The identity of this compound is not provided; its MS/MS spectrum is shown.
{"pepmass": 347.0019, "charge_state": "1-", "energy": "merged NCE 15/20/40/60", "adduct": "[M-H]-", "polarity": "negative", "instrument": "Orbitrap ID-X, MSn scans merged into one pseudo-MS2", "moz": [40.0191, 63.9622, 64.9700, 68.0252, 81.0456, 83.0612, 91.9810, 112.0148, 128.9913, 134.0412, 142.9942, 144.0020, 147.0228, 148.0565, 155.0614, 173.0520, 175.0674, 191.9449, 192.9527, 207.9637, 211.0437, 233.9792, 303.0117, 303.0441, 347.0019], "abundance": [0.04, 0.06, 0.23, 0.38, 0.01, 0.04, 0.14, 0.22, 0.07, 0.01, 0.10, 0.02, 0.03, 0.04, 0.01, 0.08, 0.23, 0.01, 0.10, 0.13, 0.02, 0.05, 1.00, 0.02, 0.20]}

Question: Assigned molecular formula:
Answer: C11H10ClFN4O4S
Question: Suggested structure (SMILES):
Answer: N(CCn1cc(C(=O)O)nn1)S(=O)(=O)c1ccc(F)c(Cl)c1
